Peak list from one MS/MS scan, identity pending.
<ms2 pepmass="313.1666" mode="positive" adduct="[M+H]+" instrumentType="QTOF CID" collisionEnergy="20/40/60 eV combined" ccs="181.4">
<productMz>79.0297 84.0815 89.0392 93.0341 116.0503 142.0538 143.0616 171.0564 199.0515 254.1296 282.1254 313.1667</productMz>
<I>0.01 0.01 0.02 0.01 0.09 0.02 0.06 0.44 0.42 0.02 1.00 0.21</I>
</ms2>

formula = C17H20N4O2
smiles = CNCC1CCCN1C(=O)c1cccc(Oc2cnccn2)c1
